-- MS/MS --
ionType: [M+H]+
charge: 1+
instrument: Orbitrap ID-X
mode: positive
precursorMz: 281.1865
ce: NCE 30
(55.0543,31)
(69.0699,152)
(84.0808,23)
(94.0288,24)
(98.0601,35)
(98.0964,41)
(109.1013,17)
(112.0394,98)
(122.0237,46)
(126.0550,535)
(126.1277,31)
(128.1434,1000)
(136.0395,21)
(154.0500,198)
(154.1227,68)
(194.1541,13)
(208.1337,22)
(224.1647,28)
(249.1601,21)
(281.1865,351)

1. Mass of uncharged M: 280.1787
2. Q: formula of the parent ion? C15H25N2O3+
3. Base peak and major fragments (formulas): 154.0500 C7H8NO3+, 128.1434 C8H18N+, 126.0550 C6H8NO2+
4. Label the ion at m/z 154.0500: C7H8NO3+
5. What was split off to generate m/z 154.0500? C8H17N
6. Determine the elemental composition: C15H24N2O3
7. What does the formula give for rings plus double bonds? 5
8. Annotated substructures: amide, methoxy
9. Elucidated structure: CCC1CCCN(C(=O)CCc2cc(OC)no2)CC1
